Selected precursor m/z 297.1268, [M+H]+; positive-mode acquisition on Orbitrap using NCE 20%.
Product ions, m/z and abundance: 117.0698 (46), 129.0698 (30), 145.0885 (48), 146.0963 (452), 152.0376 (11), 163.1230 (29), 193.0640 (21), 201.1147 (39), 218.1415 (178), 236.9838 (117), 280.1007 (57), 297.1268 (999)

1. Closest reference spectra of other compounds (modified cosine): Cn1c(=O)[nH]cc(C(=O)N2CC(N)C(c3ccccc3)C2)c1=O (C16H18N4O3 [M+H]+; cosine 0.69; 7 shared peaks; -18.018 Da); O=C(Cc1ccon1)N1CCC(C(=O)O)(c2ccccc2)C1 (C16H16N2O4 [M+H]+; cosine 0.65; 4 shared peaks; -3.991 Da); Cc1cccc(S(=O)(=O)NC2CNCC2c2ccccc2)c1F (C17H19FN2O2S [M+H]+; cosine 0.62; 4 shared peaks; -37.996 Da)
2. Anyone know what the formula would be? C14H20N2O3S
3. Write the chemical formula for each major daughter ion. 280.1007 C14H18NO3S+; 218.1415 C13H18N2O+; 201.1147 C13H15NO+; 146.0963 C10H12N+; 145.0885 C10H11N+; 117.0698 C9H9+
4. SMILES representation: c1cccc(C2CN(C(=O)C(C)S(C)(=O)=O)CC2N)c1
